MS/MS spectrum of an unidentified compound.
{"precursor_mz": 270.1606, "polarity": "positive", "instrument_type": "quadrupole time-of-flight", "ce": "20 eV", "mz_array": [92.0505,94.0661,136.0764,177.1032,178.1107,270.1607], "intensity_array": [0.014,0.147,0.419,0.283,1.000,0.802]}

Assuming [M+H]+, what neutral mass results? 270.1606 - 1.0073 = 269.1533 Da.
Filtering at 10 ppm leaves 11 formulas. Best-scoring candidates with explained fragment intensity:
C8H21ClFN7 +0.8 ppm, 91%
C16H19N3O +1.9 ppm, 100%
C13H20FN3O2 -2.3 ppm, 100%
Parsimony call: C16H19N3O (+1.9 ppm, RDBE 9) beats C13H20FN3O2, which covers the fragments equally but needs more heteroatom kinds.
With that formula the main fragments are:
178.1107 C10H14N2O+, loss of C6H6N
177.1032 C10H13N2O+, loss of C6H7N
136.0764 C8H10NO+, loss of C8H10N2
94.0661 C6H8N+, loss of C10H12N2O
Everything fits Oc1ccc(N2CCN(Cc3cccnc3)CC2)cc1, a C16H19N3O molecule.
